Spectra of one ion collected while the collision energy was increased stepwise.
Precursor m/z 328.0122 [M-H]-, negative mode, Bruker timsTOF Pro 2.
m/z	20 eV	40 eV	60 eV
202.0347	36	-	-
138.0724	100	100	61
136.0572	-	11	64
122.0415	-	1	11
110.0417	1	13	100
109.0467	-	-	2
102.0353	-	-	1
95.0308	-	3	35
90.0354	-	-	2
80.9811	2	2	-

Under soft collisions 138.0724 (C8H9FN-) leads; under hard collisions 110.0417 (C6H5FN-) leads.
Assign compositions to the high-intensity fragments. 202.0347 C8H9FNO2S-; 138.0724 C8H9FN-; 136.0572 C8H7FN-; 122.0415 C7H5FN-; 110.0417 C6H5FN-; 95.0308 C6H4F-
Give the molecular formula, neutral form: C13H12FNO4S2
SMILES: CCN(c1cccc(F)c1)S(=O)(=O)c1cc(C(=O)O)cs1
